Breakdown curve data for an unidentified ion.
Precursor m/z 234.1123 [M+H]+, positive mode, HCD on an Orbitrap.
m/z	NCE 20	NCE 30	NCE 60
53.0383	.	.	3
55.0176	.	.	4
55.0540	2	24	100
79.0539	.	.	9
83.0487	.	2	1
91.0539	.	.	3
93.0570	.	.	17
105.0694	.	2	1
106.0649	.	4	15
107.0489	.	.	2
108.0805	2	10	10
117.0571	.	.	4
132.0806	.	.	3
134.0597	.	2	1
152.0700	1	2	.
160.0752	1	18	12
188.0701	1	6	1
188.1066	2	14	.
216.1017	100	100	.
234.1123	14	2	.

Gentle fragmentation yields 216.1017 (C13H14NO2+) as the main ion, while stronger fragmentation makes 55.0540 (C4H7+) the main ion.
fragments	216.1017 C13H14NO2+; 188.1066 C12H14NO+; 160.0752 C10H10NO+; 108.0805 C7H10N+; 106.0649 C7H8N+; 93.0570 C6H7N+; 55.0540 C4H7+
formula	C13H15NO3
smiles	Cc1ccc(NC(=O)C2CCC2)cc1C(=O)O
name	5-(Cyclobutanecarboxamido)-2-methylbenzoic acid
